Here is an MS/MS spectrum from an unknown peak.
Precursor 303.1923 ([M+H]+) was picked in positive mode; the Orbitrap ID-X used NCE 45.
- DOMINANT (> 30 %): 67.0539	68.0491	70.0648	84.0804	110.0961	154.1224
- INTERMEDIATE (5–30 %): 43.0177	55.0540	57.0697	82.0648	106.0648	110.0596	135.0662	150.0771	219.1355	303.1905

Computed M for [M+H]+: 303.1923 - 1.0073 = 302.1850
A 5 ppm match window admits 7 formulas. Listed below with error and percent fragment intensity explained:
C15H30N2S2 -0.1 ppm, 67%
C15H22N6O -1.6 ppm, 100%
C10H22F4N6 +2.7 ppm, 34%
C14H26N2O5 +2.8 ppm, 83%
A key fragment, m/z 150.0771, matches C6H8N5+ derived from C15H22N6O and has no counterpart in C14H26N2O5.
The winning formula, C15H22N6O, shows a -1.6 ppm deviation and RDBE 8.
Breaking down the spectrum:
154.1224 C9H16NO+, loss of C6H7N5
110.0961 C7H12N+, loss of C8H11N5O
84.0804 C5H10N+, loss of C10H13N5O
70.0648 C4H8N+, loss of C11H15N5O; pyrrolinium (proline/pyrrolidine immonium)
67.0539 C5H7+, loss of C10H16N6O
Pieces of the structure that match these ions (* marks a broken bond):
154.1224 *C1CCN(C2CCOCC2)C1
70.0648 *C1CCN(*)C1
The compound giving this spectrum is N-{5-methyl-[1,2,4]triazolo[1,5-a]pyrimidin-7-yl}-1-(oxan-4-yl)pyrrolidin-3-amine, C15H22N6O, SMILES C1C(Nc2cc(C)nc3ncnn23)CCN1C1CCOCC1.
